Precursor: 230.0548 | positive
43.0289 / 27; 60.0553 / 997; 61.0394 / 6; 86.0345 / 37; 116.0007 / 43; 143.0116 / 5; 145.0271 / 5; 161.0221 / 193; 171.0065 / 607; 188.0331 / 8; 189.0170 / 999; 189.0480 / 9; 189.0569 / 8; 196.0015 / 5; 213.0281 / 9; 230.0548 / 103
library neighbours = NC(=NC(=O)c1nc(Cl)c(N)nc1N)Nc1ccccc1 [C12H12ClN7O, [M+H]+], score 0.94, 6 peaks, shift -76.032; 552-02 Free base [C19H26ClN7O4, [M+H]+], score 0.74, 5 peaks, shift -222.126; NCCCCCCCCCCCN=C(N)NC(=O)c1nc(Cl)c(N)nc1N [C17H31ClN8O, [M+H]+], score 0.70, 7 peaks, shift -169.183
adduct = [M+H]+
formula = C6H8ClN7O
precursor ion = C6H9ClN7O+
fragments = 171.0065 C5H4ClN4O+; 86.0345 C2H4N3O+; 60.0553 CH6N3+
class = Organoheterocyclic compounds > Diazines > Pyrazines
smiles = NC(N)=NC(=O)c1nc(Cl)c(N)nc1N
name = Amiloride
instrument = Orbitrap ID-X
collision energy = NCE 30
